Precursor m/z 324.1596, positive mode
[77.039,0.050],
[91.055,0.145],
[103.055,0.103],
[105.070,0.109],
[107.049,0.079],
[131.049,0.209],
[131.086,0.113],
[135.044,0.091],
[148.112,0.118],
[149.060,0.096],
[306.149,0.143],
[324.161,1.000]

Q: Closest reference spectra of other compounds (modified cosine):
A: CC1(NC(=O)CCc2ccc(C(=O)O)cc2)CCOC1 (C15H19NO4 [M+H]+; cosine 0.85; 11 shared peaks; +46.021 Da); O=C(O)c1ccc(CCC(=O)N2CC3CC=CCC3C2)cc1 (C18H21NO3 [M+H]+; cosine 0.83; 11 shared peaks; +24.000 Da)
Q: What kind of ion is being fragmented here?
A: [M+H]+
Q: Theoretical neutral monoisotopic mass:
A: 323.1521
Q: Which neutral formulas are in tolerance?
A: C20H21NO3 (+0.6 ppm), C13H21N7OS (-1.6 ppm), C18H18FN5 (-7.1 ppm), C10H22ClF4N5 (+7.2 ppm); 34 CHNOPSFCl formulas within 10 ppm
Q: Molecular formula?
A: C20H21NO3
Q: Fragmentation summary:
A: 306.149 C20H20NO2+; 131.049 C9H7O+; 91.055 C7H7+
Q: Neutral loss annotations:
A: H2O (water) to 306.149
Q: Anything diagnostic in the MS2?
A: 91.055 = benzyl/tropylium, 77.039 = phenyl
Q: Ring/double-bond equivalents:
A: 11
Q: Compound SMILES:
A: O=C(O)c1ccc(CCC(=O)N2CCC(c3ccccc3)C2)cc1
Q: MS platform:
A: Bruker timsTOF Pro 2
Q: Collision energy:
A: stepped 20/40/60 eV
Q: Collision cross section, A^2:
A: 182.2
